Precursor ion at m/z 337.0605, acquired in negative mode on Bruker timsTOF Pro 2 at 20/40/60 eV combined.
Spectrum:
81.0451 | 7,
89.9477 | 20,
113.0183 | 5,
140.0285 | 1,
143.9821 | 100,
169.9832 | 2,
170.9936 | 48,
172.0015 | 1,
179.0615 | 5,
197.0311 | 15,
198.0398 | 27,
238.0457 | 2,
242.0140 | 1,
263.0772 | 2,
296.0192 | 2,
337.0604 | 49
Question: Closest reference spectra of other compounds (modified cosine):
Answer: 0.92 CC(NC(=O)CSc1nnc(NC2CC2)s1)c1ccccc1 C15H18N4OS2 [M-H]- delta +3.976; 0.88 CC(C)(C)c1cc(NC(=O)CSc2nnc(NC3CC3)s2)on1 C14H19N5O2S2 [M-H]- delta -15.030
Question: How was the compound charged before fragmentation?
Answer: [M-H]-
Question: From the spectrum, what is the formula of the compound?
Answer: C14H15FN4OS2
Question: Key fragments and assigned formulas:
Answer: 198.0398 C9H9FNOS-; 143.9821 C4H4N2S2-
Question: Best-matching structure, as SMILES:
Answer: O=C(CSc1nnc(NC2CC2)s1)NCc1ccc(F)cc1
